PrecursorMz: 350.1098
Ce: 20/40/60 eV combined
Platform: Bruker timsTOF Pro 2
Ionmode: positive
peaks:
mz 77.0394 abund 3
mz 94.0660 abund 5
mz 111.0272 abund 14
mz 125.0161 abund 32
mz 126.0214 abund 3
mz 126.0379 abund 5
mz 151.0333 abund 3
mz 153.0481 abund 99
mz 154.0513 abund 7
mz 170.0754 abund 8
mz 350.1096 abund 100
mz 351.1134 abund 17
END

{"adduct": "[M+H]+", "formula": "C17H20ClN3OS", "smiles": "CC(C)(C(=O)NC1CCc2nc(N)sc2C1)c1ccc(Cl)cc1"}
